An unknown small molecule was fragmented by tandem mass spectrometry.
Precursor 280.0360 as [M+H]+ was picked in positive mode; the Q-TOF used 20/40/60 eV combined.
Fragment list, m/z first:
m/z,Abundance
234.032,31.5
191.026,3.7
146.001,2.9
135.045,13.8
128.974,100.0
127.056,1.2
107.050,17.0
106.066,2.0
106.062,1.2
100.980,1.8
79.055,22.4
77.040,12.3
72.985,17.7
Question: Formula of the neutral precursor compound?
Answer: C13H10ClNO4
Question: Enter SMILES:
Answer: O=C(NC(C(=O)O)c1ccccc1)c1ccc(Cl)o1
Question: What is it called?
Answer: (2S)-2-[(5-chlorofuran-2-yl)formamido]-2-phenylacetic acid
